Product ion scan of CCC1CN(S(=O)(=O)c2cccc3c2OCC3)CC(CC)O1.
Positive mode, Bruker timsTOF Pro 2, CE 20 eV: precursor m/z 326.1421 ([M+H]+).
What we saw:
326.1428 100 C16H24NO4S+
183.0117 91 C8H7O3S+
254.0855 42 C12H16NO3S+
126.1283 31 C8H16N+
200.0384 28 C8H10NO3S+
272.0961 23 C12H18NO4S+
212.0383 22 C9H10NO3S+
167.0167 21 C8H7O2S+
143.1311 19 C8H17NO+
284.0958 19 C13H18NO4S+
142.1235 12 C8H16NO+
158.1182 10
84.0814 8 C5H10N+
119.0498 6 C8H7O+
308.1322 4 C16H22NO3S+
135.0447 3
114.0915 3 C6H12NO+
266.0860 3 C13H16NO3S+
72.0815 3 C4H10N+
244.1707 2
